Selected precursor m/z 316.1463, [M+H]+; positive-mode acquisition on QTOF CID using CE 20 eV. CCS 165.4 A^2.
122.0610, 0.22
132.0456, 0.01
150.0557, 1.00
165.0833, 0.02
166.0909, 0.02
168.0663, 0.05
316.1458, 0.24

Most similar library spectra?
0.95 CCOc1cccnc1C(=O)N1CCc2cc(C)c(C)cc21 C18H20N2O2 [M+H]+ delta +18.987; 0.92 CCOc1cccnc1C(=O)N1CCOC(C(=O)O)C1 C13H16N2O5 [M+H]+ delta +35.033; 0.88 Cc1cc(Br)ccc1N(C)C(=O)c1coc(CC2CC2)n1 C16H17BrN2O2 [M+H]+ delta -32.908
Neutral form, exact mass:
315.1383
Proposed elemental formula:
C17H18FN3O2
Which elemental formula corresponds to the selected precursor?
C17H19FN3O2+
If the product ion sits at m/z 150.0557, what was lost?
C9H11FN2
Anyone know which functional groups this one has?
amide, aniline nitrogen, benzene ring, pyridine, aryl fluoride
Elucidated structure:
CCOc1cccnc1C(=O)N1CCN(C)c2ccc(F)cc21
What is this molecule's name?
4-(3-ethoxypyridine-2-carbonyl)-6-fluoro-1-methyl-1,2,3,4-tetrahydroquinoxaline
